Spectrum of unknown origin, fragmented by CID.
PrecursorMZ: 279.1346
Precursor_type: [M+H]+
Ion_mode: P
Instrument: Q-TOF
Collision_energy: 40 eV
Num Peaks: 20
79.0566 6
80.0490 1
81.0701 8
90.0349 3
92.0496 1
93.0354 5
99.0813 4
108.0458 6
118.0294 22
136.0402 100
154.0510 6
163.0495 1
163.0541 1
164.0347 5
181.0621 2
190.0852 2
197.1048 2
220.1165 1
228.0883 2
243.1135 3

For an [M+H]+ ion, the uncharged species has mass 279.1346 - 1.0073 = 278.1273 Da.
Note: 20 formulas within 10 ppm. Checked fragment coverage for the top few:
C14H18N2O4 +2.4 ppm, 93%
C12H20F2N2OS +3.2 ppm, 28%
C12H15FN6O -6.5 ppm, 91%
C14H19ClN4 -9.0 ppm, 26%
No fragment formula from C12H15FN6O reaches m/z 164.0347, yet C14H18N2O4 explains it as C8H6NO3+.
C14H18N2O4 explains the most fragment signal, so it is taken as the formula (+2.4 ppm, 7 rings plus double bonds).
Assign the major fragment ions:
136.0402 C7H6NO2+, loss of C7H13NO2
118.0294 C7H4NO+, loss of C7H15NO3
108.0458 C6H6NO+, loss of C8H13NO3
81.0701 C6H9+, loss of C8H10N2O4
79.0566 C6H7+, loss of C8H12N2O4
Bond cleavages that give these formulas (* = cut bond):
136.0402 *c1ccc(C(=O)O)c(C)n1
Output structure C1COC(C)(C)C1NC(=O)c1ccc(C(=O)O)c(C)n1, formula C14H18N2O4.
